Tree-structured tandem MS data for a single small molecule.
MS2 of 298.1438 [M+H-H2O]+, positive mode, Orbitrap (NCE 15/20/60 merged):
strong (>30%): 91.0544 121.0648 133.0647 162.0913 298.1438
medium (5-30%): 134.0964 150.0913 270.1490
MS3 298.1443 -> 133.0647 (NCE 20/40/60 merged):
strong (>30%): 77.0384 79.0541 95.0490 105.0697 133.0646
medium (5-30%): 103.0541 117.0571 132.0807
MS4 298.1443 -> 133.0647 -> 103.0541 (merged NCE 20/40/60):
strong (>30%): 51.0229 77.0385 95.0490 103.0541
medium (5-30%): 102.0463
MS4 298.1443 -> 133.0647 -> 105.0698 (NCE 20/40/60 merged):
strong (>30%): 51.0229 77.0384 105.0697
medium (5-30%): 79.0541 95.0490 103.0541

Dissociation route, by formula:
C18H20NO3+ -(C9H11NO2)-> C9H9O+ -(CH2O)-> C8H7+
C18H20NO3+ -(C9H11NO2)-> C9H9O+ -(CO)-> C8H9+
Formula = C18H21NO4
Smiles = Cc1ccccc1OCC(=O)NCC(O)(c1ccco1)C1CC1
